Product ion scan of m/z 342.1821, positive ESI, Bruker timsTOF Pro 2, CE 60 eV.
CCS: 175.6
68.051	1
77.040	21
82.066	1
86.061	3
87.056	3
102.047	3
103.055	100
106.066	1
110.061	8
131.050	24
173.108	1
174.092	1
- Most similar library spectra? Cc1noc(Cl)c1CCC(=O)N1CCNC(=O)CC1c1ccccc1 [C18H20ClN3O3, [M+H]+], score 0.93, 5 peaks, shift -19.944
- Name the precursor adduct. [M+H]+
- Monoisotopic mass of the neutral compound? 341.1739
- Identify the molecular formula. C19H23N3O3
- PRECURSOR_FORMULA: C19H24N3O3+
- Compound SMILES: Cc1noc(C)c1CCC(=O)N1CCNC(=O)CC1c1ccccc1
